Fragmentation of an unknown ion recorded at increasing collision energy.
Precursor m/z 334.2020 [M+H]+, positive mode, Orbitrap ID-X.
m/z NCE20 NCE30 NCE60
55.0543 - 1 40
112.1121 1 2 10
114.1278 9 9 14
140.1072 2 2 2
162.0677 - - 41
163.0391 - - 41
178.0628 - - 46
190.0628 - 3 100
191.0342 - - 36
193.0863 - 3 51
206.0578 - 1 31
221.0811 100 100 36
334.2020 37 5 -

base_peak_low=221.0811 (C12H13O4+); base_peak_high=190.0628 (C11H10O3+)
- Which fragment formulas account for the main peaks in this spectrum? 221.0811 C12H13O4+; 206.0578 C11H10O4+; 193.0863 C11H13O3+; 190.0628 C11H10O3+; 178.0628 C10H10O3+; 163.0391 C9H7O3+; 162.0677 C10H10O2+; 114.1278 C7H16N+
- Predicted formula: C19H27NO4
- Structure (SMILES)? COc1cc(C=CC(=O)N2CCCCCCC2)cc(OC)c1OC
- Compound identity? Cinoctramide
